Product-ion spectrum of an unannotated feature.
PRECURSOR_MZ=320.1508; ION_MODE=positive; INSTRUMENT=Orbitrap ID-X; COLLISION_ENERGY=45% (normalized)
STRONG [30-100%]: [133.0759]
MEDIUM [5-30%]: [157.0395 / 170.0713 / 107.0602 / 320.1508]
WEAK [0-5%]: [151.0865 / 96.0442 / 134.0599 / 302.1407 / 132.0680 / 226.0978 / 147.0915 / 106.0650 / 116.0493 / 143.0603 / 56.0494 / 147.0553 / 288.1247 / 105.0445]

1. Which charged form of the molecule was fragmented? [M+H]+
2. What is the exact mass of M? 319.1433
3. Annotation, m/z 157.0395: C9H5N2O+
4. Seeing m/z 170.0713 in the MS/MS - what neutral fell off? C8H10N2O
5. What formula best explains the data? C18H17N5O
6. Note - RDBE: 13
7. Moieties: amide; aniline nitrogen; benzene ring; pyridine
8. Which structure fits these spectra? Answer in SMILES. n1ccnc2cc(C(=O)N(C)C3CN(c4ccccn4)C3)ccc12
